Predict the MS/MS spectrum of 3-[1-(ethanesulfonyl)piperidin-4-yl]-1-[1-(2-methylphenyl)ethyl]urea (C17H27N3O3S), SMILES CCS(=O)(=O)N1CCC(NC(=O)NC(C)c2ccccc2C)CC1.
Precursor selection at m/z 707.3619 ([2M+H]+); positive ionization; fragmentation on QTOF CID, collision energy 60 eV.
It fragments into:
83.073 [2%] [C5H9N+] 84.080 [7%] [C5H10N+] 91.056 [2%] [C7H7+] 117.070 [3%] [C9H9+] 119.086 [76%] [C9H11+] 122.027 [19%] [C3H8NO2S+] 176.074 [100%] [C7H14NO2S+] 193.101 [86%] 195.093 [2%] 219.079 [15%] [C8H15N2O3S+]
